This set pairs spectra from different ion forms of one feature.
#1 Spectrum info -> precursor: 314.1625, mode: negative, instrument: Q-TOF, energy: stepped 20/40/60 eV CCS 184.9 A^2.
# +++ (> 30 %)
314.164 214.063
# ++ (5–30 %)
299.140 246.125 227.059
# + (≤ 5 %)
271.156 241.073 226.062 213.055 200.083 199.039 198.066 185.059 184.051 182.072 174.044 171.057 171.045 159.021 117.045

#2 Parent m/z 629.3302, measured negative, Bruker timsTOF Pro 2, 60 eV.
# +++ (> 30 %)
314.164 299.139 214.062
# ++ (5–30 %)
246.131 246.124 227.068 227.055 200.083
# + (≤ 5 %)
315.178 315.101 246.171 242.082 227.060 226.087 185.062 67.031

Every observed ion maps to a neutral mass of 315.1698 from 314.1625 as [M-H]-, 315.1687 from 629.3302 as [2M-H]-.
{"formula": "C16H21N5O2", "fragments": "from the [M-H]- precursor, 299.140 C15H17N5O2-; 246.125 C13H16N3O2-; 227.059 C11H7N4O2-; 214.063 C11H8N3O2-; 213.055 C11H7N3O2-", "smiles": "N1(C(=O)c2cc(C)nc(O)c2)CCN(CC)C(c2ncc[nH]2)C1"}
